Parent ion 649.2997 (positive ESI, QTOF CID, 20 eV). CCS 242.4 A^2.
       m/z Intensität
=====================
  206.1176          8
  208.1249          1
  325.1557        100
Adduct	[2M+H]+
Formula	C19H20N2O3
Smiles	N#Cc1cccc(OCc2ccoc2C(=O)N2CCCCCC2)c1
